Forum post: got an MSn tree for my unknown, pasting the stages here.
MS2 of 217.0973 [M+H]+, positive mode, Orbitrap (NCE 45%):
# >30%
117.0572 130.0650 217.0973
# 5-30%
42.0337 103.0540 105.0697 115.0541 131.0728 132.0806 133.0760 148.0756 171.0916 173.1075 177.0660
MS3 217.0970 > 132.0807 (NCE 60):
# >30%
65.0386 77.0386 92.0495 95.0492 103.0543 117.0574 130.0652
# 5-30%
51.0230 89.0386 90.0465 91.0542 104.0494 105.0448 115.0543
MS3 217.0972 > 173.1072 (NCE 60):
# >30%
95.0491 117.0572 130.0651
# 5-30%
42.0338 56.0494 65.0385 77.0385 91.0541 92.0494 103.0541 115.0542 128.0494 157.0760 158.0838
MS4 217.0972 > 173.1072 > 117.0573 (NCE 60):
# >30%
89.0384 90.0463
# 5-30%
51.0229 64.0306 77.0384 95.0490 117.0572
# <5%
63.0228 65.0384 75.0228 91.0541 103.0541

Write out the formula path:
C12H13N2O2+ -(CO2)-> C11H13N2+
Question: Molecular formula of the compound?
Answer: C12H12N2O2
Question: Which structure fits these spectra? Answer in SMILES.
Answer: Cc1cc(C)n(-c2ccc(C(=O)O)cc2)n1
